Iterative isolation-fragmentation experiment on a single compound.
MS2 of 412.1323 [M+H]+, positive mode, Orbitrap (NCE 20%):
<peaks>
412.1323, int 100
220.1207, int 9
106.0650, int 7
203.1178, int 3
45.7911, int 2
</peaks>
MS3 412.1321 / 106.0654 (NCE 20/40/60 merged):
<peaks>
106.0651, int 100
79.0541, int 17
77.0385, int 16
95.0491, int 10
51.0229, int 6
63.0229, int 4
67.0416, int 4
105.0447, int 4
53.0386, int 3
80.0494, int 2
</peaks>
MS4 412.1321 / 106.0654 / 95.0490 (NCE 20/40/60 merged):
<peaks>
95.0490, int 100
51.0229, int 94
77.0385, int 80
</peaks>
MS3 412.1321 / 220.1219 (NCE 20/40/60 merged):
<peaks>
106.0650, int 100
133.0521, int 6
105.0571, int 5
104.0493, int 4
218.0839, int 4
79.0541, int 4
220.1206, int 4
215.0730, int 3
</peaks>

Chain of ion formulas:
C21H22N3O4S+, minus C14H14N2O4S gives C7H8N+
C21H22N3O4S+, minus C9H6NO2S gives C12H16N2O2+
Anyone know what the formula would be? C21H21N3O4S
Translate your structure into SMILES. O=C(Cc1ccc(NS(=O)(=O)c2cccc3cccnc23)cc1)N1CCOCC1
